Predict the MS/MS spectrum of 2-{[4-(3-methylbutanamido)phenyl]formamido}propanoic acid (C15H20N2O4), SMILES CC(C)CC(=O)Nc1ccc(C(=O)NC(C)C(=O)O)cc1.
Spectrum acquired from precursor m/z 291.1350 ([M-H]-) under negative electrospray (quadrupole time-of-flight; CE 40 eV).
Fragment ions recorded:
high (30-100%): m/z 92.0501, 176.1074
mid (5-30%): m/z 163.0880, 245.1288
low (0-5%): m/z 120.0457, 122.0618, 161.0721, 204.1036
CCS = 185.1
